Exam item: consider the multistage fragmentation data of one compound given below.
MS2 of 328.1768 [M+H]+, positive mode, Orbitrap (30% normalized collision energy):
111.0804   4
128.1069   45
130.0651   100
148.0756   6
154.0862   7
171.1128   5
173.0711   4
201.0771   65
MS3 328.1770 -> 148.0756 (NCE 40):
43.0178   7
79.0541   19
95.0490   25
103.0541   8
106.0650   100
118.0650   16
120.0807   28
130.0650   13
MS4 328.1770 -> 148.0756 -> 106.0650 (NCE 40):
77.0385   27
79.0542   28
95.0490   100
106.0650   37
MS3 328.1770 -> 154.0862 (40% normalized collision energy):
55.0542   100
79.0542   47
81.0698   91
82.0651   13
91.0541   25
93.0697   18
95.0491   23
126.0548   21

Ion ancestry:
C17H22N5O2+ -(C8H12N4O)-> C9H10NO+ -(C2H2O)-> C7H8N+
C17H22N5O2+ -(C9H10N4)-> C8H12NO2+
State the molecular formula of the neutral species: C17H21N5O2. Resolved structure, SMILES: O=C(NCc1cn(-c2ccccc2)nn1)N1CCC2(CCOC2)C1.
